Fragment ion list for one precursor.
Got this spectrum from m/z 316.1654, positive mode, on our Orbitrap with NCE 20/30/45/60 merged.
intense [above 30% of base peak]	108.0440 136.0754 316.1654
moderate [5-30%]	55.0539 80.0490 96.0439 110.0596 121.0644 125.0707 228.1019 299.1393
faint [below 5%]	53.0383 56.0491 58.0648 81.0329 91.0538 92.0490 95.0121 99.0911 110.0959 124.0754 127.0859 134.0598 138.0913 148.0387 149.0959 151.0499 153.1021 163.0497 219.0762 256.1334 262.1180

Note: [M+H]+ assumed; M = 316.1654 - 1.0073 = 315.1581 Da.
For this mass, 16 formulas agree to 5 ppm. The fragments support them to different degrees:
C17H21N3O3 -0.5 ppm, 100%
C12H22ClN7O +2.2 ppm, 97%
C10H21N9OS -2.7 ppm, 99%
Scoring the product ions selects C17H21N3O3 (mass error -0.5 ppm, RDBE 9).
Explained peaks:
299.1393 C17H19N2O3+, loss of ammonia (H3N)
136.0754 C8H10NO+, loss of C9H12N2O2
125.0707 C6H9N2O+, loss of C11H13NO2
121.0644 C8H9O+, loss of C9H13N3O2
110.0596 C6H8NO+, loss of C11H14N2O2
108.0440 C6H6NO+, loss of C11H16N2O2
80.0490 C5H6N+, loss of C12H16N2O3
The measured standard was 3-[(2-ETHOXYPYRIDIN-3-YL)METHYL]-1-[(3-METHOXYPHENYL)METHYL]UREA (C17H21N3O3), SMILES O(CC)c1ncccc1CNC(=O)NCc1cccc(OC)c1.
